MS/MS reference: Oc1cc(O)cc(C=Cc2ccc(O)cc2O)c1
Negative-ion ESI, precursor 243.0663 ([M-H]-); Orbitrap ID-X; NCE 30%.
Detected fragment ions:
157.0659, 25.2
159.0452, 24.6
175.0765, 100.0
181.0658, 15.5 "C13H9O-"
199.0764, 74.1 "C13H11O2-"
201.0556, 27.0
225.0555, 51.5 "C14H9O3-"
243.0660, 53.1 "C14H11O4-"
